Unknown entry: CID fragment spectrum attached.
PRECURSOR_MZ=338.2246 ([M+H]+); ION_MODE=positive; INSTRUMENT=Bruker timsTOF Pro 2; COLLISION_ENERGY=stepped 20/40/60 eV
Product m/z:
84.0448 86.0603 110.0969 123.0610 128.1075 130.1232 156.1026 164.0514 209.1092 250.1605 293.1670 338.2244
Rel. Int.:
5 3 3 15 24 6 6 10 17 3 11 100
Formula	C18H28FN3O2
Smiles	c1(CN(C)C)cc(CNC(=O)N2CC(C)OC(CC)C2)ccc1F
